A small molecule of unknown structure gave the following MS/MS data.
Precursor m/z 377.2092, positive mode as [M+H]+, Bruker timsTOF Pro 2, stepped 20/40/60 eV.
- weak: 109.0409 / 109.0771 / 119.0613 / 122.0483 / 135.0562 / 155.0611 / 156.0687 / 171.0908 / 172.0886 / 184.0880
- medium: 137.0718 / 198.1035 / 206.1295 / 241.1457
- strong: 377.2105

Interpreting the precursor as [M+H]+ gives M = 377.2092 - 1.0073, i.e. 376.2019 Da.
Taking C21H24N6O from the 58 candidates at 10 ppm (+2.0 ppm error, RDBE 13).
Breaking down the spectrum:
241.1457 C14H17N4+, loss of C7H8N2O
206.1295 C11H16N3O+, loss of C10H9N3
198.1035 C12H12N3+, loss of C9H13N3O
137.0718 C7H9N2O+, loss of C14H16N4
What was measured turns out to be CC(C)c1[nH]ncc1C(=O)N1CCN(c2ccnc(-c3ccccc3)n2)CC1, i.e. C21H24N6O.
